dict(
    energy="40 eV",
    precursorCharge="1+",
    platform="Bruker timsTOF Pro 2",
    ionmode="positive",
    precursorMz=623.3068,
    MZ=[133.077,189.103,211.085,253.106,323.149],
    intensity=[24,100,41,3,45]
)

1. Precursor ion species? [2M+Na]+
2. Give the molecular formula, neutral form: C16H20N4O2
3. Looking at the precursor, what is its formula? C32H40N8NaO4+
4. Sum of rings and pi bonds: 9
5. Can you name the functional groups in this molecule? lactam, aniline nitrogen, benzene ring
6. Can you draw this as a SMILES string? CCCc1nc(CN2CC(C)C(=O)Nc3ccccc32)no1
